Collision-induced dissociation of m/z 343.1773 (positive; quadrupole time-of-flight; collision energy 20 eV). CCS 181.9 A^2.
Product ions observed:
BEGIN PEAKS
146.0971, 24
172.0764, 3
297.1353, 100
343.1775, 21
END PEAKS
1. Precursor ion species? [M+H]+
2. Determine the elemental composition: C18H22N4O3
3. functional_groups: ester; amide; tertiary amine; benzene ring; pyrazole
4. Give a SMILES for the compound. c1ccc2c(c1)CCN(CC(=O)Nc1c(C(=O)OCC)cnn1C)C2
5. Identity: ethyl 1-methyl-5-[2-(1,2,3,4-tetrahydroisoquinolin-2-yl)acetamido]-1H-pyrazole-4-carboxylate
